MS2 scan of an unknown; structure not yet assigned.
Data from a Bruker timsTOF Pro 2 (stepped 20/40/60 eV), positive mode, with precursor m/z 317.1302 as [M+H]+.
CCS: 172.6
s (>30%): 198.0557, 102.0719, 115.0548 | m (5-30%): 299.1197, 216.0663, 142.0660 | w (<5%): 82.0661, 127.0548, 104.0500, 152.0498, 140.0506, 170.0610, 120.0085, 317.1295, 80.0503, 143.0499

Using [M+H]+, the arithmetic 317.1302 - 1.0073 gives 316.1229 Da for M.
52 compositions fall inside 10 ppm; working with C17H17FN2O3 (+1.9 ppm; RDBE 10).
Working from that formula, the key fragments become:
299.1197 C17H16FN2O2+, loss of water (H2O)
115.0548 C6H8FO+, loss of C11H10N2O2
102.0719 C5H9FN+, loss of C12H9NO3
82.0661 C5H8N+, loss of C12H10FNO3
Q: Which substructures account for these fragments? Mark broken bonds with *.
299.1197 *CC1CC(F)CN1C(=O)c1ccc(-c2ccccc2)[nH]c1=O
102.0719 *CC1CC(F)CN1*
Output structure c1ccc(-c2ccc(C(=O)N3CC(F)CC3CO)c(=O)[nH]2)cc1, formula C17H17FN2O3.
